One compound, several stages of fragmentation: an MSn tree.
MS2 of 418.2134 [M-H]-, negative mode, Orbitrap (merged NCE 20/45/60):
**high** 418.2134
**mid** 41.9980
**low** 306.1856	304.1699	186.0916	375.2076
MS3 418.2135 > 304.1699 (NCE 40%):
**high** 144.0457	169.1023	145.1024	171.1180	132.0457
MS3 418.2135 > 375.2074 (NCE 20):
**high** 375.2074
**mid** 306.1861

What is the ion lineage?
C25H28N3O3- -(C4H6N2O2)-> C21H22NO-
C25H28N3O3- -(CHNO)-> C24H27N2O2-
{"formula": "C25H29N3O3", "smiles": "Cc1ccc(CC2CCN(C(=O)c3ccc(C4(C)NC(=O)NC4=O)cc3)CC2)cc1C"}
